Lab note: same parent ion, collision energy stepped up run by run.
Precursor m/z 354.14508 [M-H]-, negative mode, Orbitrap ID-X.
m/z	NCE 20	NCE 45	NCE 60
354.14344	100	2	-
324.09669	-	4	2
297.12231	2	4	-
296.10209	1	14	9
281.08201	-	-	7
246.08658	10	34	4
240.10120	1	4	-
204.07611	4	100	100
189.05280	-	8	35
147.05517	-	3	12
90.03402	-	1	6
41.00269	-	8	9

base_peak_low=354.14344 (C19H20N3O4-); base_peak_high=204.07611 (C10H10N3O2-)
1. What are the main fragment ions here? 296.10209 C16H14N3O3-, 246.08658 C12H12N3O3-, 204.07611 C10H10N3O2-, 189.05280 C9H7N3O2-
2. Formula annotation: C19H21N3O4
3. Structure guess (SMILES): COc1ccc(C2=C(C(C)=O)C(C)Nc3c2c(=O)n(C)c(=O)n3C)cc1
